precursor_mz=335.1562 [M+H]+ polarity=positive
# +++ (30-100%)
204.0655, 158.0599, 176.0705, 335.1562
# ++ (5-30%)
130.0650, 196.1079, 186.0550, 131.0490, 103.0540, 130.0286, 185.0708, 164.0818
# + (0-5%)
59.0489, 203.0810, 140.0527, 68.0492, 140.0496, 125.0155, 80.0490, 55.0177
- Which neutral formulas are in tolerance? C15H24ClF5 (+0.8 ppm), C18H20F2N2O2 (-1.1 ppm), C13H20F6N2O (+2.8 ppm), C11H20F2N8S (-3.1 ppm), C11H25F3N4S2 (+4.9 ppm); 26 CHNOPSFCl formulas within 5 ppm
- Formula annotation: C18H20F2N2O2
- Main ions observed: 186.0550 C11H8NO2+, 158.0599 C10H8NO+, 130.0650 C9H8N+
- Single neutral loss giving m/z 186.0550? C7H13F2N
- Inferred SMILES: Cc1c(C(=O)NC2CCC(C(F)F)CC2)[nH]c(=O)c2ccccc12
- Instrument: Orbitrap ID-X
- Energy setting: merged NCE 20/30/60
